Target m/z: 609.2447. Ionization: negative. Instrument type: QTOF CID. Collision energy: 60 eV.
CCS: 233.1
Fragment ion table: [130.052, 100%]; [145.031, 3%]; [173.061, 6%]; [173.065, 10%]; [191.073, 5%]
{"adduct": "[2M-H]-", "neutral_mass": "305.1263", "precursor_ion": "C32H37N2O10-", "fragments": "191.073 C11H11O3-; 173.061 C11H9O2-; 130.052 C5H8NO3-", "formula": "C16H19NO5", "rdbe": "8", "groups": "carboxylic acid, amide, benzene ring, morpholine", "smiles": "O=C(O)C1COCCN1C(=O)Cc1ccc2c(c1)CCCO2"}
